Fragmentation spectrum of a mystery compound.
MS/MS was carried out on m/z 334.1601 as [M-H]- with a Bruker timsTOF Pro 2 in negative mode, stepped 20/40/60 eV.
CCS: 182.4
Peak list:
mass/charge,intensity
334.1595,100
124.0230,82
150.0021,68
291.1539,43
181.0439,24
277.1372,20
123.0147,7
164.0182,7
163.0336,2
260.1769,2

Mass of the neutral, [M-H]- basis: 334.1601 + 1.0073 = 335.1674 Da
10 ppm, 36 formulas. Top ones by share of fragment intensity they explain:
C17H25N3O2S +1.9 ppm, 100%
C12H26ClN7S +4.4 ppm, 82%
C10H22FN9OS +6.5 ppm, 100%
Coverage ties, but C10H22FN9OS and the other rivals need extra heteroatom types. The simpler C17H25N3O2S is right (+1.9 ppm; RDBE 7).
Consistent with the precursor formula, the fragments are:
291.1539 C16H23N2OS-, loss of isocyanic acid (CHNO)
277.1372 C15H21N2OS-, loss of C2H3NO
181.0439 C8H9N2OS-, loss of C9H15NO
150.0021 C7H4NOS-, loss of C10H20N2O
124.0230 C6H6NS-, loss of C11H18N2O2
The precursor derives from 2-[(2-{2-[cyclohexyl(methyl)amino]acetamido}phenyl)sulfanyl]acetamide (C17H25N3O2S), SMILES CN(CC(=O)Nc1ccccc1SCC(N)=O)C1CCCCC1.
